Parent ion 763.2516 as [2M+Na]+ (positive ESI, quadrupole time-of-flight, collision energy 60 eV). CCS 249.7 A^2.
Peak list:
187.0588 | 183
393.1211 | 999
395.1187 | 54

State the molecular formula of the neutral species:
C18H19ClN6O
Tentative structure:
C=CCn1cc(CNC(=O)N2CCn3c(cc4c(Cl)cccc43)C2)nn1
